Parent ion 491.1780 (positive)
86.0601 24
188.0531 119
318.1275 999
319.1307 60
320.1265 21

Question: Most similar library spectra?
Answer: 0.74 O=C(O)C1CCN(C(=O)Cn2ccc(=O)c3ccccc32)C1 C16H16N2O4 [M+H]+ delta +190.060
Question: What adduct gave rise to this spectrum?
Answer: [M+H]+
Question: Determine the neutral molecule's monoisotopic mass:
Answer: 490.1708
Question: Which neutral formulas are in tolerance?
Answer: C23H30N4O4S2 (-0.3 ppm), C16H36ClN6O3PS2 (-1.9 ppm), C29H31O3PS (-5.0 ppm); 181 CHNOPSFCl formulas within 5 ppm
Question: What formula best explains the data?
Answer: C23H30N4O4S2
Question: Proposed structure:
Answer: CC(=O)NC(C(=O)N1CC(O)CC1C(=O)NCc1ccc(-c2scnc2C)cc1)C(C)(C)S
Question: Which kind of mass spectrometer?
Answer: Orbitrap ID-X
Question: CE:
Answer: 20% (normalized)
